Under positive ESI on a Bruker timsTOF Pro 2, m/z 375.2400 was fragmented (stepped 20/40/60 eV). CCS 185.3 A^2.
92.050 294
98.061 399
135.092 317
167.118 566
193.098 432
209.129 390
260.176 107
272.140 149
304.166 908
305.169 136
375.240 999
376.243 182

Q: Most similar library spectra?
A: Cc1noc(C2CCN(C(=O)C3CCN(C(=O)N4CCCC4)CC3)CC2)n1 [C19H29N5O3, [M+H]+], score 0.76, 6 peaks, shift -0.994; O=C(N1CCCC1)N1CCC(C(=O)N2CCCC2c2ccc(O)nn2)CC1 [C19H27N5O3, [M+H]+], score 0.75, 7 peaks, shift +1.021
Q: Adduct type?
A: [M+H]+
Q: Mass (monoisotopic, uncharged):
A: 374.2318
Q: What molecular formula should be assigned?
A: C20H30N4O3
Q: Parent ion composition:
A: C20H31N4O3+
Q: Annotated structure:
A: COCCN(Cc1ccccn1)C(=O)C1CCN(C(=O)N2CCCC2)CC1
